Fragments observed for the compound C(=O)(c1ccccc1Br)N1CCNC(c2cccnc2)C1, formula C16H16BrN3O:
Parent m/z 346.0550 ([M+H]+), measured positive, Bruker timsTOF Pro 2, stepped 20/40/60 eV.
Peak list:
      m/z Abund (%)
===================
 182.9450       100
 346.0556        79
 154.9497        33
 225.9871        23
  80.0504        19
 329.0291        12
 106.0658         5
